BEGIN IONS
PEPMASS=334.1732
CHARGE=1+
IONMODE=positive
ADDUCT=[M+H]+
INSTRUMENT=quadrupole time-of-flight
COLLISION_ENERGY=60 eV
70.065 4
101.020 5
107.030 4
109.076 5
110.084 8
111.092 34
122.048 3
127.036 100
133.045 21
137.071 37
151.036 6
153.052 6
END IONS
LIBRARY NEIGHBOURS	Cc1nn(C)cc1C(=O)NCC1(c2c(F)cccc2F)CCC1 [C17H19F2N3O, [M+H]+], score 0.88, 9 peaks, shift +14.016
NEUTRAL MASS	333.1653
CANDIDATE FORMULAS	C18H21F2N3O (+2.0 ppm), C12H23F4N3O3 (-4.9 ppm), C15H28ClN3OS (+5.3 ppm); 33 CHNOPSFCl formulas within 10 ppm
FORMULA	C18H21F2N3O
GROUPS	amide, benzene ring, pyrazole, aryl fluoride
SMILES	Cc1nn(C)c(C)c1C(=O)NCC1(c2c(F)cccc2F)CCC1
NAME	N-{[1-(2,6-difluorophenyl)cyclobutyl]methyl}-1,3,5-trimethyl-1H-pyrazole-4-carboxamide
